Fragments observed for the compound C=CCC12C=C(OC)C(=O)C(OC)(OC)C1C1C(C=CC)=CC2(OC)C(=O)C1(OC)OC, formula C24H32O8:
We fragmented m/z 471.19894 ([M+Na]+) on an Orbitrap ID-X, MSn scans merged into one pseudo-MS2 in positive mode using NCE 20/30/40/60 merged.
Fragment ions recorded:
m/z, Abund
176.04437, 0.22
186.06501, 0.10
187.07294, 0.05
201.05196, 0.03
215.06803, 0.04
216.07579, 0.45
217.08363, 0.39
247.09412, 1.00
393.07669, 0.02
471.19708, 0.04
